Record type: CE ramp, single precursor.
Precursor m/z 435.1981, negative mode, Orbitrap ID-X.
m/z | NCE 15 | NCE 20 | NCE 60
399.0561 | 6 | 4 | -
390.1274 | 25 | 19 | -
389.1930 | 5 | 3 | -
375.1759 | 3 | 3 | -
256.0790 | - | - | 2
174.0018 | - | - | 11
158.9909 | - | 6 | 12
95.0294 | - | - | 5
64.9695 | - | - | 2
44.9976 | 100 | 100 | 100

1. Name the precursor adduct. [M+HCOO]-
2. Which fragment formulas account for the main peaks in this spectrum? 44.9976 CHO2-
3. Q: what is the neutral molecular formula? C18H26N6O4
4. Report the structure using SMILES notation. COc1ccc2nnc(CNC(=O)C3CCCN(C(=O)OC(C)(C)C)C3)n2n1
